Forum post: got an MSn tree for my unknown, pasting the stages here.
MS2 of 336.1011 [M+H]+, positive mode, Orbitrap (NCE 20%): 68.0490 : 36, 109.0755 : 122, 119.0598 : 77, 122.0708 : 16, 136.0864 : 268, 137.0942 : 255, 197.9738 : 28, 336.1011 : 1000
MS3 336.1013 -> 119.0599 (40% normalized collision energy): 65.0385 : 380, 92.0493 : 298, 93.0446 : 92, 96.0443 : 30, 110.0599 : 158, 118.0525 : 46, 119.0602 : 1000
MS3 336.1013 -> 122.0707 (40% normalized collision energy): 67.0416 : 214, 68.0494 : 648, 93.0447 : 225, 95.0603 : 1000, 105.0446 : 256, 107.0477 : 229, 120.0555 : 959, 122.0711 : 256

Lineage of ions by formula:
C15H18N3O4S+ -(C8H11NO4S)-> C7H7N2+
C15H18N3O4S+ -(C9H10O4S)-> C6H8N3+
Neutral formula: C15H17N3O4S. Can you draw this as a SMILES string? Cn1cc(NS(=O)(=O)c2ccc(CC(=O)O)cc2)c(C2CC2)n1.
